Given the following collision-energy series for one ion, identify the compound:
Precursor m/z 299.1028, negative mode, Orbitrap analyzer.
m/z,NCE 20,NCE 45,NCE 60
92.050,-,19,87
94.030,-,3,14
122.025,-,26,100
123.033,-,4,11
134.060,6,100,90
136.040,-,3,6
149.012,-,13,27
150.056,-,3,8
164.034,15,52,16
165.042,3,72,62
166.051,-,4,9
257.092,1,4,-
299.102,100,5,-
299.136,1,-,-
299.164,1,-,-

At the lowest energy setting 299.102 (C16H15N2O4-) is the base peak; at the highest, 122.025 (C6H4NO2-) is.
1. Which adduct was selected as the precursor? [M-H]-
2. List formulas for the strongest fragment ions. 165.042 C8H7NO3-, 164.034 C8H6NO3-, 149.012 C7H3NO3-, 134.060 C8H8NO-, 123.033 C6H5NO2-, 122.025 C6H4NO2-, 94.030 C5H4NO-, 92.050 C6H6N-
3. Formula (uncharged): C16H16N2O4
4. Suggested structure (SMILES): C(C)(=O)Nc1ccc(Oc2ccc(NC(C)=O)cc2)c(O)c1
